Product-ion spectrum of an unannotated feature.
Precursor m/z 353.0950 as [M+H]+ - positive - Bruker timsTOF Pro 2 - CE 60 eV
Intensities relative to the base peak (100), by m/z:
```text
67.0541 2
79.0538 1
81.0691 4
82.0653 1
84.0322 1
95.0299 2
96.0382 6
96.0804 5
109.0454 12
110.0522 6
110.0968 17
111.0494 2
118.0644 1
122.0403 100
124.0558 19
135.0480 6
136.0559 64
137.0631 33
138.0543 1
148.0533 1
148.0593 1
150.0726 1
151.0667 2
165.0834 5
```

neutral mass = 352.0869
precursor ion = C14H17F4N2O2S+
fragments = 136.0559 C8H7FN+; 124.0558 C7H7FN+; 122.0403 C7H5FN+; 110.0968 C7H12N+; 96.0804 C6H10N+
formula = C14H16F4N2O2S
rdbe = 6
name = 4-fluoro-N-[2-(1,2,3,6-tetrahydropyridin-1-yl)ethyl]-2-trifluoromethanesulfonylaniline
smiles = S(=O)(=O)(c1cc(F)ccc1NCCN1CC=CCC1)C(F)(F)F
